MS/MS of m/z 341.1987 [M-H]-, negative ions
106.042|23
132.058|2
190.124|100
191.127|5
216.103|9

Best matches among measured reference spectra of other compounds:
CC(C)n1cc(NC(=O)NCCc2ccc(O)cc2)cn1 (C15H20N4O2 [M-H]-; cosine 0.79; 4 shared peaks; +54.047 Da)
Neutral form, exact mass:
342.2056
Formula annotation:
C19H26N4O2
Ring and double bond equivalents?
9
Structure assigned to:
2-[(4-hydroxyphenyl)methyl]-N-(1,3,5-trimethyl-1H-pyrazol-4-yl)piperidine-1-carboxamide
Elucidated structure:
Cc1nn(C)c(C)c1NC(=O)N1CCCCC1Cc1ccc(O)cc1
Instrument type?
Bruker timsTOF Pro 2
Collision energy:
40 eV
CCS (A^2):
187.4
